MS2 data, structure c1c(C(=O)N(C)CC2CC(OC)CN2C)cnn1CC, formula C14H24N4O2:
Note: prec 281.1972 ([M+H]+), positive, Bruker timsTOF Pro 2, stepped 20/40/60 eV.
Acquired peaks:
ions <- data.frame(masses = c(79.055, 80.050, 81.057, 82.065, 94.065, 95.024, 96.081, 123.056, 128.107, 249.172, 281.198),
  heights = c(2.2, 3.2, 4.8, 5.2, 9.1, 73.4, 26.3, 65.3, 77.4, 7.9, 100.0))
